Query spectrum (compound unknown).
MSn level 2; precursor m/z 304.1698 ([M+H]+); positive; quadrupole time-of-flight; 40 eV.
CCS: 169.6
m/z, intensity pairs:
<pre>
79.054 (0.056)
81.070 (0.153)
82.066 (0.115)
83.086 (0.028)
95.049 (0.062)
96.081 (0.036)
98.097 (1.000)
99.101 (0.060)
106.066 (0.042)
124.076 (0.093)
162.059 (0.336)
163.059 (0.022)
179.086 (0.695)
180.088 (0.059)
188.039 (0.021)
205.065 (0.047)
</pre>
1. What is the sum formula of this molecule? C13H25N3O3S
2. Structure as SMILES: S(N)(=O)(=O)CC1CCN(C(=O)NC2CCC(C)C2)CC1
